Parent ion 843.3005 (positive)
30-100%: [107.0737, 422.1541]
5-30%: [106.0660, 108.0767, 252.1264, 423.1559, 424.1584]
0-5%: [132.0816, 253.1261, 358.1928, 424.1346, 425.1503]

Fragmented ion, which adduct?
[2M+H]+
Elemental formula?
C23H23N3O3S
Groups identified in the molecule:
amide, aniline nitrogen, sulfonamide, benzene ring, pyridine
Compound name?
4-[methyl(phenyl)sulfamoyl]-N-{[1-(pyridin-4-yl)cyclopropyl]methyl}benzamide
Q: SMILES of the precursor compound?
CN(c1ccccc1)S(=O)(=O)c1ccc(C(=O)NCC2(c3ccncc3)CC2)cc1
Which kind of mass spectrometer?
Bruker timsTOF Pro 2
Collision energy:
60 eV
CCS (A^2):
271.6
